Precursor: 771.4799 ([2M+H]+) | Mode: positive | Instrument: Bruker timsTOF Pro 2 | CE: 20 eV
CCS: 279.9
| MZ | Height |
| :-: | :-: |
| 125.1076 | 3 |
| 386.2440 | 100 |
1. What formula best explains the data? C22H31N3O3
2. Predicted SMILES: COc1ccc(C)cc1C1(CNC(=O)NC2CCCCC2C#N)CCOCC1
